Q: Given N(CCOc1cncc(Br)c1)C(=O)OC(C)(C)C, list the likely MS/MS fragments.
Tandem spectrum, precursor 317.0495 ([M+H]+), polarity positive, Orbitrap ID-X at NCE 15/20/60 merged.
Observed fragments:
44.0493:8 88.0391:69 95.0363:7 112.0390:9 173.9550:100 260.9870:66 317.0498:3
